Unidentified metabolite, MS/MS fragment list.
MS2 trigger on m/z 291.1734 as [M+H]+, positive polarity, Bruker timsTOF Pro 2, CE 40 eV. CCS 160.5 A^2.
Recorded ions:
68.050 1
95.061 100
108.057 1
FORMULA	C14H19FN6
SMILES	Cn1nccc1CN1CC(F)CC1CNc1ncccn1
